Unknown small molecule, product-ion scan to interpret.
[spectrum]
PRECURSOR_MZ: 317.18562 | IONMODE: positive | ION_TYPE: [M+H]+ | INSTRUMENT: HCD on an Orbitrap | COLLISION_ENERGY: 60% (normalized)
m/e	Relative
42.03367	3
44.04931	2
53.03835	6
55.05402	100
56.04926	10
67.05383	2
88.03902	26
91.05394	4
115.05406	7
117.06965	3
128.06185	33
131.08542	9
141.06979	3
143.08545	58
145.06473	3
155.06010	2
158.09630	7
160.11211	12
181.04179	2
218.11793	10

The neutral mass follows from [M+H]+ as 317.18562 - 1.0073 = 316.1783 Da.
Against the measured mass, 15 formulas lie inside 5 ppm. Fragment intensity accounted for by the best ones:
C8H22F2N8O3 +0.2 ppm, 79%
C18H24N2O3 -1.1 ppm, 99%
C9H26FN6O3P -1.5 ppm, 82%
C12H25N6O2P +2.2 ppm, 63%
C11H21FN8O2 +3.8 ppm, 73%
Most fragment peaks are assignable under C18H24N2O3, so it is kept (-1.1 ppm, RDBE 8).
Interpreting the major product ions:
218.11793 C13H16NO2+, loss of C5H9NO
160.11211 C11H14N+, loss of C7H11NO3
158.09630 C11H12N+, loss of C7H13NO3
143.08545 C11H11+, loss of C7H14N2O3
131.08542 C10H11+, loss of C8H14N2O3
128.06185 C10H8+, loss of C8H17N2O3
88.03902 C3H6NO2+, loss of C15H19NO
56.04926 C3H6N+, loss of C15H19NO3
55.05402 C4H7+, loss of C14H18N2O3
We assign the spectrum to 1-[2-(cyclopropylmethoxy)acetyl]-4-phenylpiperidine-4-carboxamide, formula C18H24N2O3, SMILES NC(=O)C1(c2ccccc2)CCN(C(=O)COCC2CC2)CC1.
